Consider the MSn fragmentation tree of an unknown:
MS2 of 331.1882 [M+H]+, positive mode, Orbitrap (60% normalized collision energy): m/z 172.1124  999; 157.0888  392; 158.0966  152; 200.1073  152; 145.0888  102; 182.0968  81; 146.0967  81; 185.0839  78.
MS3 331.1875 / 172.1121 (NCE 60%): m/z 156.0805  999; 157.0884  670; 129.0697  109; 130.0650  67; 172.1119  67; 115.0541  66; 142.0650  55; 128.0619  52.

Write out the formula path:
C16H23N6O2+, minus C4H9N5O2 gives C12H14N+
Formula: C16H22N6O2
Smiles: COC(=O)N1CCCC(Nc2nnn(C)n2)c2cc(C)cc(C)c21
